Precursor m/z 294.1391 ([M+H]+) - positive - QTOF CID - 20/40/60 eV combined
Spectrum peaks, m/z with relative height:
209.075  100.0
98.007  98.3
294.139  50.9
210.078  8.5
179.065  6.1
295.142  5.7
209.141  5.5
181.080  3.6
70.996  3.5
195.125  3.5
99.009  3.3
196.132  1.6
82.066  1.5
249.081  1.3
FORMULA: C13H19N5OS
RDBE: 7
GROUPS: tertiary amine, aniline nitrogen, piperidine, thiazole
NAME: N,N-dimethyl-5-{1-[(1,3-thiazol-5-yl)methyl]piperidin-4-yl}-1,2,4-oxadiazol-3-amine
SMILES: CN(C)c1noc(C2CCN(Cc3cncs3)CC2)n1
